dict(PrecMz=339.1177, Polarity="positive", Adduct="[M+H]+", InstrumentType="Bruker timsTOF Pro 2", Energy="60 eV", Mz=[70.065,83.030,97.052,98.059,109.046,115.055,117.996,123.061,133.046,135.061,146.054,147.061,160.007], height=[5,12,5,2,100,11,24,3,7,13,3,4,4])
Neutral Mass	338.1100
Candidate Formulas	C16H19FN2O3S (+1.1 ppm), C21H16F2O2 (-4.2 ppm), C16H22ClF3S (+6.3 ppm), C16H14N6O3 (-6.8 ppm); 80 CHNOPSFCl formulas within 10 ppm
Formula	C16H19FN2O3S
Smiles	Cc1noc(C)c1S(=O)(=O)N1CCCC1Cc1ccc(F)cc1
